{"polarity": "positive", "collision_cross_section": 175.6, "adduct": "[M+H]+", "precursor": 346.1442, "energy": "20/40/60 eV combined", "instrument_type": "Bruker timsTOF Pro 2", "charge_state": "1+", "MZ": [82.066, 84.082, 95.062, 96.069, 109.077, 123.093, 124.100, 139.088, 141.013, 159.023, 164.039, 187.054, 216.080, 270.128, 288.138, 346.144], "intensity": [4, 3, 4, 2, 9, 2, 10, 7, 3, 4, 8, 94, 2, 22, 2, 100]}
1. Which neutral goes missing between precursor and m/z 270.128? C2H4O3
2. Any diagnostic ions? 84.082 = tetrahydropyridinium (piperidine type)
3. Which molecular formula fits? C14H23N3O5S
4. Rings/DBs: 5
5. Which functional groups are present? carboxylic acid; sulfonamide; piperidine; pyrazole
6. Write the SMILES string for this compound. C1CC(OCC(=O)O)CCN1S(=O)(=O)c1c(C)nn(CC)c1C
